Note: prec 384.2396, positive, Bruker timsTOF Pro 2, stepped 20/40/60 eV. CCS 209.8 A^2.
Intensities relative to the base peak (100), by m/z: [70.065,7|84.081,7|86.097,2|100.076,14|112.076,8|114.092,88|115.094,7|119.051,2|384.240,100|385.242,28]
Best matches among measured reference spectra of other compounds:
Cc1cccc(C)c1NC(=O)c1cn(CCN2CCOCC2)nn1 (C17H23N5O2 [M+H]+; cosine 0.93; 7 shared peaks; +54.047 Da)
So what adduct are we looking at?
[M+H]+
Best-fit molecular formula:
C21H29N5O2
Class-specific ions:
100.076 = methylene-morpholinium; 70.065 = pyrrolinium (proline/pyrrolidine immonium)
What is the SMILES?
O=C(Nc1cnn(CCN2CCOCC2)c1)c1cccc(CN2CCCC2)c1
